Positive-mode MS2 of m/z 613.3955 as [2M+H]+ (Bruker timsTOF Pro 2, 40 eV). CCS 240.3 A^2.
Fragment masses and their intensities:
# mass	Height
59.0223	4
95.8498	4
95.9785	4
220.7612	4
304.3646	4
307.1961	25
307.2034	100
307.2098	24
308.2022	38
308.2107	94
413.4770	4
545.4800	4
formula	C17H26N2O3
rdbe	6
smiles	CC1CCN(CC(O)CNC(=O)Cc2cccc(O)c2)CC1
